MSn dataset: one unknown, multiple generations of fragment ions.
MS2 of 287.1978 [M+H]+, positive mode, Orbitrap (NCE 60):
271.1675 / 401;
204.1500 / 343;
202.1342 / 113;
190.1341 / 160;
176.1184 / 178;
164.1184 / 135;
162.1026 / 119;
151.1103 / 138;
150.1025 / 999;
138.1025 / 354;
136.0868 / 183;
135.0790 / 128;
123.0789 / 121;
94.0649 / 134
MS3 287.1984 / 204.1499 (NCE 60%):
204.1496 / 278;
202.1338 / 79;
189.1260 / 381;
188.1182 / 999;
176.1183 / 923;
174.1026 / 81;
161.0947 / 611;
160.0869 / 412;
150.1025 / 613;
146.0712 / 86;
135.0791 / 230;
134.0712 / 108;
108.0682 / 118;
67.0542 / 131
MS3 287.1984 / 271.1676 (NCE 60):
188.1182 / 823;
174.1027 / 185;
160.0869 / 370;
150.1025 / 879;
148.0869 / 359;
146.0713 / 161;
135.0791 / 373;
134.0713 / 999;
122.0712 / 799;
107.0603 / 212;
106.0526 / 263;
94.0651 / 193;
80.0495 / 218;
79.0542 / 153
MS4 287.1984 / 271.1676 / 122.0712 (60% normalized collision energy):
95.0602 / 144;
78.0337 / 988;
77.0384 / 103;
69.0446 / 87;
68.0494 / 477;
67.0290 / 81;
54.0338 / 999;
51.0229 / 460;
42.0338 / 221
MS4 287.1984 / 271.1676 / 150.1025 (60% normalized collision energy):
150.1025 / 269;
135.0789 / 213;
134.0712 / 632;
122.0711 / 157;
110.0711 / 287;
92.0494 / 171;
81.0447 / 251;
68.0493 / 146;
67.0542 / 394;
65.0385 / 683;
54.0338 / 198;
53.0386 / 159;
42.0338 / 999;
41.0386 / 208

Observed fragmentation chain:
C15H23N6+, minus C3H5N3 gives C12H18N3+
C15H23N6+, minus CH4 gives C14H19N6+, minus C8H11N3 gives C6H8N3+
C15H23N6+, minus CH4 gives C14H19N6+, minus C6H7N3 gives C8H12N3+
Which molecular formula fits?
C15H22N6
Inferred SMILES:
Cc1nc(C2CCCN(c3cc(C(C)C)ncn3)C2)n[nH]1
